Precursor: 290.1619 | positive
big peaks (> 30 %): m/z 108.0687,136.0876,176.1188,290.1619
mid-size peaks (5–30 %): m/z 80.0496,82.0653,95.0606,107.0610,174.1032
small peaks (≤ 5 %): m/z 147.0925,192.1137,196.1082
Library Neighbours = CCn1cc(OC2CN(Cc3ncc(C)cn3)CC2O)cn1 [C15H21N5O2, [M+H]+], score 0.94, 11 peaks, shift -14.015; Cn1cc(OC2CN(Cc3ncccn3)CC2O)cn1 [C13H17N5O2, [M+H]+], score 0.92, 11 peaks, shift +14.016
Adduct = [M+H]+
Neutral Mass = 289.1539
Formula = C14H19N5O2
Smiles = Cc1cnc(CN2CC(O)C(Oc3cnn(C)c3)C2)nc1
Instrument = Bruker timsTOF Pro 2
Collision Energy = stepped 20/40/60 eV
Ccs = 171.4
